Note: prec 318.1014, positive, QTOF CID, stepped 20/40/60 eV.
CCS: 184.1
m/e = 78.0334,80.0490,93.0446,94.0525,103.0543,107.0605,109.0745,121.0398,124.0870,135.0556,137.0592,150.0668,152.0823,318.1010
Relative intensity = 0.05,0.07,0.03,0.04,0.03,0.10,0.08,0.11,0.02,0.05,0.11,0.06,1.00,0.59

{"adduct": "[M+H]+", "precursor_ion": "C16H17ClN3O2+", "fragments": "152.0823 C7H10N3O+, 121.0398 C6H5N2O+, 107.0605 C6H7N2+", "formula": "C16H16ClN3O2", "rdbe": "10", "smiles": "CNc1cc(C(=O)NC2CCOc3c(Cl)cccc32)ccn1"}
